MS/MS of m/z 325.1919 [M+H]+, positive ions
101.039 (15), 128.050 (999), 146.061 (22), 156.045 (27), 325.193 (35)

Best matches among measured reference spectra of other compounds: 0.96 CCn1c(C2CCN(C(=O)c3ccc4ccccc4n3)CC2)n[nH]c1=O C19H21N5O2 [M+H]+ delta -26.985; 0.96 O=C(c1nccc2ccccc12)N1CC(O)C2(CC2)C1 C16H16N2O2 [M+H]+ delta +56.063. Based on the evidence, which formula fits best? C20H24N2O2. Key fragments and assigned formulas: 128.050 C9H6N+. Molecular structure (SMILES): O=C(c1nccc2ccccc12)N1CCC(C2CCOCC2)CC1. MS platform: Bruker timsTOF Pro 2. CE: 40 eV. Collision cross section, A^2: 184.8.
